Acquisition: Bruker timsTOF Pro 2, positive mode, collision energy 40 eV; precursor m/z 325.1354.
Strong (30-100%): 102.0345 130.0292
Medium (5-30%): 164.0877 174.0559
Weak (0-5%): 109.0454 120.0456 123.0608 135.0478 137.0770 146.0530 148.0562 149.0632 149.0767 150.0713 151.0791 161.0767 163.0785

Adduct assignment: [M+H]+
From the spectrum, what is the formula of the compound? C19H17FN2O2
Main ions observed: 174.0559 C10H8NO2+, 164.0877 C10H11FN+, 146.0530 C10H7F+, 130.0292 C8H4NO+
Product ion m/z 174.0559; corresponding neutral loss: C9H10FN
Notes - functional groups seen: amide; nitrile; benzene ring; morpholine; aryl fluoride
Putative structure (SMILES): Cc1cc(C2CN(C(=O)c3cccc(C#N)c3)CCO2)ccc1F
